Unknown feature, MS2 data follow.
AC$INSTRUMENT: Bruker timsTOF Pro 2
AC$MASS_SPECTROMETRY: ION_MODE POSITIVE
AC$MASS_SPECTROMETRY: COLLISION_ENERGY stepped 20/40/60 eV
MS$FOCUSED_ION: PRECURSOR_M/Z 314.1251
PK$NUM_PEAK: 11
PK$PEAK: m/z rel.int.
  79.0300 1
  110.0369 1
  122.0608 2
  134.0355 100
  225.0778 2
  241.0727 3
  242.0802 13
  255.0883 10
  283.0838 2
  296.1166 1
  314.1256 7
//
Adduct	[M+H]+
Formula	C15H15N5O3
Smiles	CNC(=O)COc1ccc(NC(=O)c2ccn(CC#N)n2)cc1
Name	1-(cyanomethyl)-N-{4-[(methylcarbamoyl)methoxy]phenyl}-1H-pyrazole-3-carboxamide
